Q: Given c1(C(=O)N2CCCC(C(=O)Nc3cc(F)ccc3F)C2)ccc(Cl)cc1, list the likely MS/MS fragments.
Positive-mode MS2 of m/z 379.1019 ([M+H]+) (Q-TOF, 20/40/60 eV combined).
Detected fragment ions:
75.023	4	C6H3+
111.000	39
138.995	100
222.069	13
250.064	16	C13H13ClNO2+
379.103	25	C19H18ClF2N2O2+
CCS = 189.9
